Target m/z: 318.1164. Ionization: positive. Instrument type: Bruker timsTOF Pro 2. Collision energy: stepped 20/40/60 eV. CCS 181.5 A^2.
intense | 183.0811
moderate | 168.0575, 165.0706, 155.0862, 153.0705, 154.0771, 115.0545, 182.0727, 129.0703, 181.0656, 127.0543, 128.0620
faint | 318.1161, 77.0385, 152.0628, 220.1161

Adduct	[M+H]+
Neutral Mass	317.1086
Formula	C17H19NO3S
Smiles	S1(=O)(=O)CCC(NCc2cccc(Oc3ccccc3)c2)C1
Name	3-{[(3-phenoxyphenyl)methyl]amino}-1lambda6-thiolane-1,1-dione
